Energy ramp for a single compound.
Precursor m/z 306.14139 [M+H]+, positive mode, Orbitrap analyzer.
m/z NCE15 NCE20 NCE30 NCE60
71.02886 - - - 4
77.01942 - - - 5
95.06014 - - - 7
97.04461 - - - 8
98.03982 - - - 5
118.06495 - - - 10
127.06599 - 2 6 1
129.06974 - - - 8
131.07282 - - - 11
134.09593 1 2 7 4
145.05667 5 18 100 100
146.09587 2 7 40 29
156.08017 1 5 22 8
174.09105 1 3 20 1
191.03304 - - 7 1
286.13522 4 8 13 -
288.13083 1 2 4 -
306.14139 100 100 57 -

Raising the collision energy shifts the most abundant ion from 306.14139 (C16H18F2N3O+) to 145.05667 (C6H7F2N2+).
Q: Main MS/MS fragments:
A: 286.13522 C16H17FN3O+, 174.09105 C11H12NO+, 156.08017 C11H10N+, 146.09587 C10H12N+, 145.05667 C6H7F2N2+, 131.07282 C9H9N+
Q: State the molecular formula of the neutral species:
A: C16H17F2N3O
Q: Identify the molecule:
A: 1-{[3-(difluoromethyl)-5-methyl-1H-pyrazol-1-yl]acetyl}-2-methylindoline
Q: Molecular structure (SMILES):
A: Cc1cc(C(F)F)nn1CC(=O)N1c2ccccc2CC1C
